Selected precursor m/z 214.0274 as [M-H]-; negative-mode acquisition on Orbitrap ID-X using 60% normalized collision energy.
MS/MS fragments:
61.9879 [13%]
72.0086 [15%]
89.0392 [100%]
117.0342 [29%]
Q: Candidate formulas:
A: C9H10ClNO3 (-1.1 ppm), C7H6FN3O4 (+2.1 ppm), C4H11Cl2N5O (+2.8 ppm); 7 CHNOPSFCl formulas within 5 ppm
Q: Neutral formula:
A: C9H10ClNO3
Q: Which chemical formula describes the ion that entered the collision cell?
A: C9H9ClNO3-
Q: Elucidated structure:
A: NC(Cc1ccc(O)c(Cl)c1)C(=O)O
Q: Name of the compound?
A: 3-Chloro-L-tyrosine
Q: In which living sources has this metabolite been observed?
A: Homo sapiens
